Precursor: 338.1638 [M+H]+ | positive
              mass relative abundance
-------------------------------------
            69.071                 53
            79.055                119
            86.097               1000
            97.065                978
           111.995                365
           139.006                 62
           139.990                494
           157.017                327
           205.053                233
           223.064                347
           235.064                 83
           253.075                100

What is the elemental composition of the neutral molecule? C17H24ClN3O2. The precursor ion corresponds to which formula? C17H25ClN3O2+. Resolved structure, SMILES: O=C(NCC1(N2CCCCC2)CCOCC1)c1cc(Cl)ccn1. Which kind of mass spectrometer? Bruker timsTOF Pro 2. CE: 40 eV. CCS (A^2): 179.9.
